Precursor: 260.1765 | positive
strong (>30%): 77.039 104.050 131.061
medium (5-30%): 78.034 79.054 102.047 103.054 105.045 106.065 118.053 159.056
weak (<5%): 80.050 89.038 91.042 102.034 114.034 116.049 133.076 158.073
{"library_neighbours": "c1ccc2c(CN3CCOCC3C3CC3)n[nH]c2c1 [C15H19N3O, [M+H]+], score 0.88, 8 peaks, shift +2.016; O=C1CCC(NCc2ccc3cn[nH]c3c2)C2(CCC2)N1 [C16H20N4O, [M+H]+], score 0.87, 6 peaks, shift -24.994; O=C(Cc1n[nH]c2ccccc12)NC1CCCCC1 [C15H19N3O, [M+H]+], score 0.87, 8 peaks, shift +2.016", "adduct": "[M+H]+", "neutral_mass": "259.1685", "candidate_formulas": "C12H22FN3O2 (-1.5 ppm), C15H21N3O (+2.9 ppm), C13H26NO2P (-3.4 ppm), C8H18FN9 (+8.9 ppm); 6 CHNOPSFCl formulas within 10 ppm", "formula": "C15H21N3O", "smiles": "CCCN(CCC)C(=O)c1ccc2[nH]ncc2c1C", "instrument": "Bruker timsTOF Pro 2", "collision_energy": "60 eV", "ccs": "161.6"}
